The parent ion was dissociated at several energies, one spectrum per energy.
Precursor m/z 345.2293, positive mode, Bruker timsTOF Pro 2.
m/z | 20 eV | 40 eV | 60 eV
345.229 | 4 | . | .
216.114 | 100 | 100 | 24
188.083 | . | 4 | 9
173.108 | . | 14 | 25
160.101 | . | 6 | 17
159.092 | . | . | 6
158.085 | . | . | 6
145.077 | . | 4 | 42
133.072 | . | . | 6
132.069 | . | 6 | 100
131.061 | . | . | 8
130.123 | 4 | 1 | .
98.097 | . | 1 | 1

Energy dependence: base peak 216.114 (C12H14N3O+) at low CE -> 132.069 (C8H8N2+) at high CE.
1. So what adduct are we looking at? [M+H]+
2. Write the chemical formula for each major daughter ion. 216.114 C12H14N3O+, 173.108 C11H13N2+, 160.101 C10H12N2+, 145.077 C9H9N2+, 132.069 C8H8N2+
3. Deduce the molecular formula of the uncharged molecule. C19H28N4O2
4. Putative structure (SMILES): CCn1c(CCNC(=O)N2CCC(C)C(OC)C2)nc2ccccc21
5. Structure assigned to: N-[2-(1-ethyl-1H-1,3-benzodiazol-2-yl)ethyl]-3-methoxy-4-methylpiperidine-1-carboxamide
